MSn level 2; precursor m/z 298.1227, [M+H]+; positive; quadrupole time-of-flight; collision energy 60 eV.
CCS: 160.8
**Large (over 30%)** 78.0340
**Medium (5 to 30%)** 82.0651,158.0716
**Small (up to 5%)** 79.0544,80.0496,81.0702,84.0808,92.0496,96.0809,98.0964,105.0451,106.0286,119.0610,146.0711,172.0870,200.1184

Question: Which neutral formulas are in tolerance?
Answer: C13H19N3O3S (+2.4 ppm), C14H12FN7 (+5.4 ppm), C13H22ClF2NS (+8.3 ppm); 31 CHNOPSFCl formulas within 10 ppm
Question: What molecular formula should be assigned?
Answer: C13H19N3O3S
Question: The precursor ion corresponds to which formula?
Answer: C13H20N3O3S+
Question: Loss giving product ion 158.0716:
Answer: C4H12O3S
Question: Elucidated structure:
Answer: C(=O)(c1ccccn1)N1CCCCC1CNS(C)(=O)=O
Question: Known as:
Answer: N-{[1-(pyridine-2-carbonyl)piperidin-2-yl]methyl}methanesulfonamide
